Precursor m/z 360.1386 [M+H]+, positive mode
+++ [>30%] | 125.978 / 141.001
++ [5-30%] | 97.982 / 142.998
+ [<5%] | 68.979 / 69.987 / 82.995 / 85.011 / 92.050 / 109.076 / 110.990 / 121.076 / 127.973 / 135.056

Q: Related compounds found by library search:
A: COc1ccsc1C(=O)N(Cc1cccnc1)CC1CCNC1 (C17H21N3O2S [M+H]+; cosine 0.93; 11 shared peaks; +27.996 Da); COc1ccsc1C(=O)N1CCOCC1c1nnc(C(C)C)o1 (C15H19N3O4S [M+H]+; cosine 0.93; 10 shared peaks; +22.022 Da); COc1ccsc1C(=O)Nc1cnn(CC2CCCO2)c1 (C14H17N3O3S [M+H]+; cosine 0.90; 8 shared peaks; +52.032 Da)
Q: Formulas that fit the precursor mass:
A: C18H18F5NO (+1.3 ppm), C9H23FN7O3PS (+2.4 ppm), C18H21N3O3S (+2.7 ppm), C15H25ClF3NOS (+4.4 ppm), C19H14FN7 (+5.2 ppm); 79 CHNOPSFCl formulas within 10 ppm
Q: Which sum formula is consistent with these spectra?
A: C18H21N3O3S
Q: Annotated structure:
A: COc1ccsc1C(=O)N1CCCC(C(=O)Nc2ccc(C)cn2)C1
Q: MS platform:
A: Bruker timsTOF Pro 2
Q: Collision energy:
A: 60 eV
Q: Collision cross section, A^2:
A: 183.4
